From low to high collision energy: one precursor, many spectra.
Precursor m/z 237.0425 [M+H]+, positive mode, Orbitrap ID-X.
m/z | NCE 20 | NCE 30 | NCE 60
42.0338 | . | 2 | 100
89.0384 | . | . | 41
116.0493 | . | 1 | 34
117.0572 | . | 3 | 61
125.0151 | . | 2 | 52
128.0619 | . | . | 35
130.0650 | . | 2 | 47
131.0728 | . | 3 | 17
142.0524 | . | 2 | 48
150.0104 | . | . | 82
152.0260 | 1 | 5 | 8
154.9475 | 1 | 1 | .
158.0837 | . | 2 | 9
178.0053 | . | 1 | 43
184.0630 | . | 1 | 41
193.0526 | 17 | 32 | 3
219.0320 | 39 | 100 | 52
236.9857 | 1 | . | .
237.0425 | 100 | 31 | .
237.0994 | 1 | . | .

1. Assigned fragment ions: 219.0320 C11H8ClN2O+; 193.0526 C10H10ClN2+; 184.0630 C11H8N2O+; 142.0524 C9H6N2+; 125.0151 C7H6Cl+
2. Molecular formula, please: C11H9ClN2O2
3. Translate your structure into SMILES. n1(C)cc(C(=O)O)c(-c2ccccc2Cl)n1
